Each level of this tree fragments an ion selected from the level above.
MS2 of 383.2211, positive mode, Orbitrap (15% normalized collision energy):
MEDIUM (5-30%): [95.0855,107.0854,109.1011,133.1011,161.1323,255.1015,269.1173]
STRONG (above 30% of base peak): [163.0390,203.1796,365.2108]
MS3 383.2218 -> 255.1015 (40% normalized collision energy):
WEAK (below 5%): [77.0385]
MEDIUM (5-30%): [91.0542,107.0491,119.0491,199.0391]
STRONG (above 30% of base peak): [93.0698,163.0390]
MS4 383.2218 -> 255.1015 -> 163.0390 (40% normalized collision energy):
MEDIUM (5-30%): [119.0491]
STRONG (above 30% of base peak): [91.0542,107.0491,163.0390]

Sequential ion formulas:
C24H31O4+ -(C8H16O)-> C16H15O3+ -(C7H8)-> C9H7O3+
1. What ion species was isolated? [M+H]+
2. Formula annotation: C24H30O4
3. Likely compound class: Coumarins and derivatives
4. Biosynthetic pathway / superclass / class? Shikimates and Phenylpropanoids / Coumarins
5. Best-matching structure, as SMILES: CC1=CCC2C(C)(C)C(O)CCC2(C)C1COc1ccc2ccc(=O)oc2c1
6. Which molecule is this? (3'alpha,5'alpha,9'xi,10'beta)-O-(3-Hydroxy-7-drimen-11-yl)umbelliferone
